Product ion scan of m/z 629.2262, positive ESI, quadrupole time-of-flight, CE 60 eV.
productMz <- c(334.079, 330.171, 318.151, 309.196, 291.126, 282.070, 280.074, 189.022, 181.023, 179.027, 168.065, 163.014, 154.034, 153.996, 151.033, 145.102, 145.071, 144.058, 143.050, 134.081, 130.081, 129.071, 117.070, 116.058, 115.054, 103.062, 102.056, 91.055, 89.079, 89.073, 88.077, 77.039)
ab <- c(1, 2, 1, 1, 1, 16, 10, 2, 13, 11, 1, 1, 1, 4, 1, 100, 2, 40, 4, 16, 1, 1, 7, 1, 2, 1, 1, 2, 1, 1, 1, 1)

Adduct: [2M+H]+
Neutral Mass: 314.1089
Precursor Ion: C34H37N4O4S2+
Fragments: 179.027 C8H7N2OS+, 145.102 C11H13+, 117.070 C9H9+
Formula: C17H18N2O2S
Rdbe: 10
Groups: amide, benzene ring, thiophene
Smiles: c1ccc(C(NC(=O)c2cc(C(N)=O)cs2)C2CC2)c(C)c1
